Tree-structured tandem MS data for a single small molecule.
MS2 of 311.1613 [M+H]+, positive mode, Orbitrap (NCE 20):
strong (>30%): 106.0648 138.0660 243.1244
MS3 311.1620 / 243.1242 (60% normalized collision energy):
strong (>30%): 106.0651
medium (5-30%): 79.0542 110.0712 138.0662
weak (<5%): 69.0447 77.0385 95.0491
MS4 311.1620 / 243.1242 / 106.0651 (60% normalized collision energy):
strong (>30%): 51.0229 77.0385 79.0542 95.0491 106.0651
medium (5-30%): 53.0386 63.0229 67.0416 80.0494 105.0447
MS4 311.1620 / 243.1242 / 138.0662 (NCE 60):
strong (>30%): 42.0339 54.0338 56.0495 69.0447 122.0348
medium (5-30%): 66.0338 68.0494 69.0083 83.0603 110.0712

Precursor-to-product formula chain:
C16H19N6O+, minus C3H4N2 gives C13H15N4O+, minus C6H7N3O gives C7H8N+
C16H19N6O+, minus C3H4N2 gives C13H15N4O+, minus C7H7N gives C6H8N3O+
formula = C16H18N6O
smiles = Cc1cc(NC(=O)Nc2ccc(Cn3ccnc3)cc2)nn1C
